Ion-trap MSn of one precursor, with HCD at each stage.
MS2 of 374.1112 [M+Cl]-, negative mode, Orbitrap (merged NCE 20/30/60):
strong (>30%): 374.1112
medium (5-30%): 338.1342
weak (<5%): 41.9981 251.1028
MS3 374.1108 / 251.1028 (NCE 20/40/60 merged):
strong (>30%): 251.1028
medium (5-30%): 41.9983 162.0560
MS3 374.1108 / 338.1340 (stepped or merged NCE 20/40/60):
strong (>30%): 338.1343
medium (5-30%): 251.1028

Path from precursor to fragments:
C15H21ClN3O6-, minus C3H6ClNO2 gives C12H15N2O4-
C15H21ClN3O6-, minus ClH gives C15H20N3O6-
{"formula": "C15H21N3O6", "smiles": "c1c(C(=O)NCCO)cc(C(=O)NCCO)cc1C(=O)NCCO"}
